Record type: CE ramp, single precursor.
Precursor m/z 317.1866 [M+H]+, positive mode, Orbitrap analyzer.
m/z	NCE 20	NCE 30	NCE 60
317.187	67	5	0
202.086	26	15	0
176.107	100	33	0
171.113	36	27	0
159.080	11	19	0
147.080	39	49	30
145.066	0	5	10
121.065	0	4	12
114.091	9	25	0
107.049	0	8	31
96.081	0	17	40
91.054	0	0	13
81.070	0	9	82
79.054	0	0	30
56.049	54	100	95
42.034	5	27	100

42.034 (C2H4N+) becomes the base peak at high energy, while 176.107 (C11H14NO+) holds that role at low energy.
FRAGMENTS	202.086 C12H12NO2+, 176.107 C11H14NO+, 171.113 C8H15N2O2+, 159.080 C11H11O+, 147.080 C10H11O+, 121.065 C8H9O+, 114.091 C6H12NO+, 107.049 C7H7O+
FORMULA	C18H24N2O3
SMILES	O=C(NC1CCC(O)CC1)N1CC=C(c2ccc(O)cc2)CC1
